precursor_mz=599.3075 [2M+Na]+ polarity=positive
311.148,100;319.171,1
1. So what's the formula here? C15H20N4O2
2. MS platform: Bruker timsTOF Pro 2
3. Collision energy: 20 eV
4. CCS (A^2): 239.4
